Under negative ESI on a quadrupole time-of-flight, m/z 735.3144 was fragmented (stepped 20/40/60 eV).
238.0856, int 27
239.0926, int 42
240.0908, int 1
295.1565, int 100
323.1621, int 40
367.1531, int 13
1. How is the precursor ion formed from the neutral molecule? [2M-H]-
2. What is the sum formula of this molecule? C18H20N6O3
3. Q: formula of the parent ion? C36H39N12O6-
4. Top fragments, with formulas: 367.1531 C18H19N6O3-, 323.1621 C17H19N6O-
5. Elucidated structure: c1ccc(NC(=O)c2cc(C)n(C(C)(C)C)n2)cc1-n1cc(C(=O)O)nn1
6. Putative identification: 1-[3-(1-tert-butyl-5-methyl-1H-pyrazole-3-amido)phenyl]-1H-1,2,3-triazole-4-carboxylic acid
